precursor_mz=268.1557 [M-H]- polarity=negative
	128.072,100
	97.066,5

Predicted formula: C14H23NO4. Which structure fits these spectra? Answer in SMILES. O=C(O)C1CCCCN1C(=O)COC1CCCCC1. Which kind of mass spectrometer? Bruker timsTOF Pro 2. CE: 40 eV. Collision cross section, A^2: 168.8.
